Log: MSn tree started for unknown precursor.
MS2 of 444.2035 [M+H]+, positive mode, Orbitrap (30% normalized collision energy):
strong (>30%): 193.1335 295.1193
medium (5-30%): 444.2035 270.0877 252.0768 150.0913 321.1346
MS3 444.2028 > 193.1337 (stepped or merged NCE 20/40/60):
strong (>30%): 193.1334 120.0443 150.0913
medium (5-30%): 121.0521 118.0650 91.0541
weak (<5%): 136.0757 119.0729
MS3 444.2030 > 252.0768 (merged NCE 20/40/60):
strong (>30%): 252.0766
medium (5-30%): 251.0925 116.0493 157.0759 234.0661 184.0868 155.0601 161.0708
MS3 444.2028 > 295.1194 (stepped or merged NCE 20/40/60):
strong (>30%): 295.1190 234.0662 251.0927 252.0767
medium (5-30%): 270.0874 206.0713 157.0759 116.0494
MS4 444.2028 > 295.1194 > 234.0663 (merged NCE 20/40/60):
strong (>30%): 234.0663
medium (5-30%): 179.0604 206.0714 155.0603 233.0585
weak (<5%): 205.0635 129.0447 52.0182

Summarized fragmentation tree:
C25H26N5O3+ -(C14H9N3O2)-> C11H17N2O+
C25H26N5O3+ -(C11H16N2O)-> C14H10N3O2+
C25H26N5O3+ -(C9H11NO)-> C16H15N4O2+ -(C2H7NO)-> C14H8N3O+
Question: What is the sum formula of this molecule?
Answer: C25H25N5O3
Question: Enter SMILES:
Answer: COc1ccccc1N1CCN(C(=O)c2c[nH]c3c(c(C)nn3-c3ccccc3)c2=O)CC1
